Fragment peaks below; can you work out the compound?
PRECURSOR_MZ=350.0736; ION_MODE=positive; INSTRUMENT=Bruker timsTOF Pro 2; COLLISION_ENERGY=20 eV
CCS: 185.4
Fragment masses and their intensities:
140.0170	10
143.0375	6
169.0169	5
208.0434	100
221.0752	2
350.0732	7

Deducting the [M+H]+ adduct from the precursor gives 350.0736 - 1.0073 = 349.0663 Da.
Mass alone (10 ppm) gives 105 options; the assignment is C16H16ClN3O2S, error +3.3 ppm, RDBE 10.
Main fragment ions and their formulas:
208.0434 C10H10NO2S+, loss of C6H7ClN2
169.0169 C7H6ClN2O+, loss of C9H11NOS
143.0375 C6H8ClN2+, loss of C10H9NO2S
140.0170 C6H6NOS+, loss of C10H11ClN2O
Give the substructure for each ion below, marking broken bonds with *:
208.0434 *C(=O)c1sc(NC(=O)C2CC2)cc1C
169.0169 *C(=O)N(C)c1ccc(Cl)cn1
143.0375 *N(C)c1ccc(Cl)cn1
Our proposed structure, Cc1cc(NC(=O)C2CC2)sc1C(=O)N(C)c1ccc(Cl)cn1, matches the formula C16H16ClN3O2S.
